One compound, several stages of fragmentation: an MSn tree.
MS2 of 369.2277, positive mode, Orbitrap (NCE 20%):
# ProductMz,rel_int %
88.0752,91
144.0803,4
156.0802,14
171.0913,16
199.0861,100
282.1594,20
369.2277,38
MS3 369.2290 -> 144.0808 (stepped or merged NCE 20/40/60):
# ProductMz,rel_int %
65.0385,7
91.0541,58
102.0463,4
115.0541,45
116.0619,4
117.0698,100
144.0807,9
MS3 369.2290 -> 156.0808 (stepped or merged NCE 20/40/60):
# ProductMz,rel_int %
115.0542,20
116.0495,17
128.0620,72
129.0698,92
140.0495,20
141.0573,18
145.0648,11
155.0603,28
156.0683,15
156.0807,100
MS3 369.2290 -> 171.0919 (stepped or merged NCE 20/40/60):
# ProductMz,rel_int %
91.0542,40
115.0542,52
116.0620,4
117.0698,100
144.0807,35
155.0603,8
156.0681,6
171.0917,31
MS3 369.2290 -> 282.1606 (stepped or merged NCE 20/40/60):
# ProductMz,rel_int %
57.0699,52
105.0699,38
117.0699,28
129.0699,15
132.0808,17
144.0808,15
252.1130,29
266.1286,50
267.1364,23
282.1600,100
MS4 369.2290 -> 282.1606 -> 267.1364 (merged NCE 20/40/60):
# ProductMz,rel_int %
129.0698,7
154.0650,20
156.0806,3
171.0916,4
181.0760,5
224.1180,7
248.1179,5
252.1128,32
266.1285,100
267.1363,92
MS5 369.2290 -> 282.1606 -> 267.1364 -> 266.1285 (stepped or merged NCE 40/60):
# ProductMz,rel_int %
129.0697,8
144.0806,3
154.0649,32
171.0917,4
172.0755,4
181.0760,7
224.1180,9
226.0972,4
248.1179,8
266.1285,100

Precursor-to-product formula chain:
C21H29N4O2+ -(C11H19N3O2)-> C10H10N+
C21H29N4O2+ -(C10H19N3O2)-> C11H10N+
C21H29N4O2+ -(C10H18N2O2)-> C11H11N2+
C21H29N4O2+ -(C4H9NO)-> C17H20N3O+ -(CH3)-> C16H17N3O+ -(H)-> C16H16N3O+
By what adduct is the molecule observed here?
[M+H]+
Formula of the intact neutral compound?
C21H28N4O2
SMILES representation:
Cc1ccc(C(CNc2oc(C(C)(C)C)nc2C#N)N2CCOCC2)cc1
